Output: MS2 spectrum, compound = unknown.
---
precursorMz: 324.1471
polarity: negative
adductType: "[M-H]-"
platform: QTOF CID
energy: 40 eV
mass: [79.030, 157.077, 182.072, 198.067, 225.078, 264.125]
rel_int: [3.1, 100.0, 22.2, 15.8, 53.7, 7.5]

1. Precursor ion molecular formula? C17H18N5O2-
2. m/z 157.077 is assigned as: C10H9N2-
3. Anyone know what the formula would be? C17H19N5O2
4. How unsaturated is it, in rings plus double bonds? 11
5. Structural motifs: amide, benzene ring, pyrazole
6. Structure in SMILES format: CC(=O)NC(C)(C)c1noc(-c2[nH]nc(-c3ccccc3)c2C)n1
